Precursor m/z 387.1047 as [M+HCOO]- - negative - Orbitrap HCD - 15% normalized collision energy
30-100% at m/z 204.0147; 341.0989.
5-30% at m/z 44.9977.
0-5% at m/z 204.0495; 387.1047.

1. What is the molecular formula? C15H22N2O3S2
2. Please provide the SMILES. c1(NC(=O)NCC2(O)CSCCSC2)ccccc1OCC
